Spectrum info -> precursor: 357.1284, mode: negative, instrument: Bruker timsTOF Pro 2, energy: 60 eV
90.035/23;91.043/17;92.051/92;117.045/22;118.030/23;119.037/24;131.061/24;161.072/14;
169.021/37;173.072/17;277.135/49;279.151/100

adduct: [M-H]-
formula: C19H22N2O3S
smiles: N(c1ccc(C(=O)N2CCC(c3ccccc3)C2C)cc1)S(C)(=O)=O
